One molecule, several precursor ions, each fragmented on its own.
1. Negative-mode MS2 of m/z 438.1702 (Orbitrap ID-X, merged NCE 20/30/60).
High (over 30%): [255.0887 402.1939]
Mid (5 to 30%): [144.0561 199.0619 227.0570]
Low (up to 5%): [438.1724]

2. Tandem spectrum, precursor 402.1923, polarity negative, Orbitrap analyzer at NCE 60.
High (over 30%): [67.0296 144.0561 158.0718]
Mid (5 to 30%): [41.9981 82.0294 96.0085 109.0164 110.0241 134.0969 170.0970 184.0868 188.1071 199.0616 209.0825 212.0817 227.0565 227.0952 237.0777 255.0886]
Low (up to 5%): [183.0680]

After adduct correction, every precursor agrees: 403.2008 from 438.1702 as [M+Cl]-, 403.1996 from 402.1923 as [M-H]-.
formula	C23H25N5O2
fragments	from the [M+Cl]- precursor, 402.1939 C23H24N5O2-, 255.0887 C13H11N4O2-, 199.0619 C10H7N4O-
smiles	Cc1cc(C)c(N2CC(C(=O)NCc3ccnc(-n4ccnc4)c3)CC2=O)c(C)c1
